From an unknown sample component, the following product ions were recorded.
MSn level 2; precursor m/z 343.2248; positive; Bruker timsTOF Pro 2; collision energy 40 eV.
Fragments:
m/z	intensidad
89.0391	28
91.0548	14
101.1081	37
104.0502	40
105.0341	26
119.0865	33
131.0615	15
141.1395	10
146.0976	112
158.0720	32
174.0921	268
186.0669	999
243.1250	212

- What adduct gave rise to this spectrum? [M+H]+
- Monoisotopic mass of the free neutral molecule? 342.2168
- Assign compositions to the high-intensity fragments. 243.1250 C13H15N4O+, 186.0669 C10H8N3O+, 174.0921 C11H12NO+, 146.0976 C10H12N+, 104.0502 C7H6N+
- Deduce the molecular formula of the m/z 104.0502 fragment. C7H6N+
- Which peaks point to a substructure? 105.0341 = benzoyl
- From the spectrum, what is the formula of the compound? C18H26N6O
- Best-matching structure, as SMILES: CC(CNC(=O)c1ccc(Cn2cncn2)cc1)N1CCN(C)CC1
